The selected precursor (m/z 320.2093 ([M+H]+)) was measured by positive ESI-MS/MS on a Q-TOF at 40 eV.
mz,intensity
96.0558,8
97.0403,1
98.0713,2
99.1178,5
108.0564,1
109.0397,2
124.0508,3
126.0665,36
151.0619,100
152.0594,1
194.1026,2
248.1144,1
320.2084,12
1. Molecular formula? C16H25N5O2
2. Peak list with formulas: 151.0619 C6H7N4O+, 99.1178 C7H15+
3. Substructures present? amide
4. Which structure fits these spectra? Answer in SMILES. CCCCC(CC)C(=O)N(C)Cc1nnc2c(=O)n(C)ccn12
5. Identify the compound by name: 2-ethyl-N-methyl-N-({7-methyl-8-oxo-7H,8H-[1,2,4]triazolo[4,3-a]pyrazin-3-yl}methyl)hexanamide
